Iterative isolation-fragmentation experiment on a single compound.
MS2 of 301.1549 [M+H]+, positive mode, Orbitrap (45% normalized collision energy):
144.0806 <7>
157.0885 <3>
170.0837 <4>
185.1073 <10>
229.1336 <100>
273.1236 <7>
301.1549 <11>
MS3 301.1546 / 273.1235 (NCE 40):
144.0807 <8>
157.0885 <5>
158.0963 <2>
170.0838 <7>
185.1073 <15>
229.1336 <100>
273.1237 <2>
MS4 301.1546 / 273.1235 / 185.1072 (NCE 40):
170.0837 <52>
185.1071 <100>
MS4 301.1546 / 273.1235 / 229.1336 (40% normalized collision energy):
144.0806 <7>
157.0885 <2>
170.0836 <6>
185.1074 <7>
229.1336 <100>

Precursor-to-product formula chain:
C17H21N2O3+, minus C2H4 gives C15H17N2O3+, minus C3H4O3 gives C12H13N2+
C17H21N2O3+, minus C2H4 gives C15H17N2O3+, minus CO2 gives C14H17N2O+
What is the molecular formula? C17H20N2O3. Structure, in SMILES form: CCOC(=O)c1cnc2ccc(C)cc2c1N1CCOCC1.
